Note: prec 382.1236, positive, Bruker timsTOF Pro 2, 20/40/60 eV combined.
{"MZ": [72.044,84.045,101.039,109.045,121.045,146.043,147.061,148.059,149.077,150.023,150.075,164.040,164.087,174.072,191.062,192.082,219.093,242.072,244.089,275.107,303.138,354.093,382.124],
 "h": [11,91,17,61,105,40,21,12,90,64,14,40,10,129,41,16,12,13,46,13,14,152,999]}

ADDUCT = [M+H]+
FORMULA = C17H20FN3O4S
SMILES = CS(=O)(=O)N1CCOC(c2nnc(C3(c4ccc(F)cc4)CCC3)o2)C1
NAME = 2-{5-[1-(4-fluorophenyl)cyclobutyl]-1,3,4-oxadiazol-2-yl}-4-methanesulfonylmorpholine
